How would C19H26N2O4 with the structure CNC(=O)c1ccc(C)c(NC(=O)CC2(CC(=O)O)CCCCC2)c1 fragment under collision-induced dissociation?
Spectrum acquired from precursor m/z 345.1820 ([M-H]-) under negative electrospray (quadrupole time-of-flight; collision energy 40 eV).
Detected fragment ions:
# MAJOR [30-100%]
301.193 [C18H25N2O2-] 163.088 [C9H11N2O-]
# MODERATE [5-30%]
189.068 [C10H9N2O2-] 137.098 [C9H13O-] 106.066 [C7H8N-]
# MINOR [0-5%]
283.182 [C18H23N2O-] 244.171 [C16H22NO-] 132.045 [C8H6NO-]
Ion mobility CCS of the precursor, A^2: 186.3
